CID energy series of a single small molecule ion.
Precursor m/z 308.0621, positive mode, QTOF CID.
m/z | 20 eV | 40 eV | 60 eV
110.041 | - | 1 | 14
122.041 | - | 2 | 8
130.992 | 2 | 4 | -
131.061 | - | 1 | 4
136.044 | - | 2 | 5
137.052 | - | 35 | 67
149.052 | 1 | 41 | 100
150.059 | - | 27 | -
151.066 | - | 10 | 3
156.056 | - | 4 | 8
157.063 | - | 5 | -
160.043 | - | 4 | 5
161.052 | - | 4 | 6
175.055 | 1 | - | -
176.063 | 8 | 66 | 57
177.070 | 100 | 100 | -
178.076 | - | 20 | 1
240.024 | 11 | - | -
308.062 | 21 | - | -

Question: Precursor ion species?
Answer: [M+H]+
Question: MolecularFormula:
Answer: C12H10FN5O2S
Question: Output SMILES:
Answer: O=S(=O)(Nc1cc(F)ccc1-n1cccn1)c1cn[nH]c1
